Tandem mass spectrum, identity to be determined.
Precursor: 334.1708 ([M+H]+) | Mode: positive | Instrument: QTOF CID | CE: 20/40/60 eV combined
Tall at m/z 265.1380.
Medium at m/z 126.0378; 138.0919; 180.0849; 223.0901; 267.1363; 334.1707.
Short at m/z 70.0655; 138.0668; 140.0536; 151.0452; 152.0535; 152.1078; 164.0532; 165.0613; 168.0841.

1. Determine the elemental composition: C16H23N5OS
2. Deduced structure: Cc1nc(C2CCCN(C(=O)CCCn3cncn3)C2)sc1C
3. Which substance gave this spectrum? 1-[3-(4,5-dimethyl-1,3-thiazol-2-yl)piperidin-1-yl]-4-(1H-1,2,4-triazol-1-yl)butan-1-one
